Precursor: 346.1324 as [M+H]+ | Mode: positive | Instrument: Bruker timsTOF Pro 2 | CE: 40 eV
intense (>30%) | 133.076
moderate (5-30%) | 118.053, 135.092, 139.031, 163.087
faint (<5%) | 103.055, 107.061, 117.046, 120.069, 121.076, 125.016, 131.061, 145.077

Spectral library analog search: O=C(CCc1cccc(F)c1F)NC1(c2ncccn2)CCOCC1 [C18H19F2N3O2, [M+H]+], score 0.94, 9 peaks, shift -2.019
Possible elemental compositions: C18H20ClN3O2 (+2.1 ppm), C16H19N5O2S (-2.4 ppm), C15H24Cl2F3N (+3.9 ppm), C12H19N5O7 (-9.6 ppm); 67 CHNOPSFCl formulas within 10 ppm
MolecularFormula: C18H20ClN3O2
Identify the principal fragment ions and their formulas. 163.087 C9H11N2O+, 139.031 C8H8Cl+, 135.092 C8H11N2+, 133.076 C8H9N2+, 118.053 C7H6N2+
In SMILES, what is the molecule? O=C(CCc1cccc(Cl)c1)NC1(c2ncccn2)CCOCC1
